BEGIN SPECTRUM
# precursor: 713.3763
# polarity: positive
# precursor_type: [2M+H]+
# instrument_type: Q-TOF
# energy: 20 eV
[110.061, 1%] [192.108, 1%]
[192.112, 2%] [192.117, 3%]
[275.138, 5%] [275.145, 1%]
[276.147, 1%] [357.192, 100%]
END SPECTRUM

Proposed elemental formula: C19H24N4O3. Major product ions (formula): 357.192 C19H25N4O3+. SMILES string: Cc1ccc(OCC(=O)NCC2CC(=O)N(C)C2c2cnn(C)c2)cc1.
